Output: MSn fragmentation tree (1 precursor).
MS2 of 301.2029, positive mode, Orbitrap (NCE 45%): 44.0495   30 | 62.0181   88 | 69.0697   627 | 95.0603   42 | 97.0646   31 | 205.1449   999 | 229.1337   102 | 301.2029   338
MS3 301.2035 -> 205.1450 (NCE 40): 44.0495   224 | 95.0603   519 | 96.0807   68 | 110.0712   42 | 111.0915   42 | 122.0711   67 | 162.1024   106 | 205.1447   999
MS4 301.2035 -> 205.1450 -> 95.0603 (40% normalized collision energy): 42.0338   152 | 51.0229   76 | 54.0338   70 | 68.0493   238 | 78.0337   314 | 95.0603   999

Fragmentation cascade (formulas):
C17H25N4O+ -(C6H8O)-> C11H17N4+ -(C6H10N2)-> C5H7N2+
{"adduct": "[M+H]+", "formula": "C17H24N4O", "smiles": "Cc1cc(N2CC3CN(C(=O)C4CCCC4)CC3C2)ncn1"}
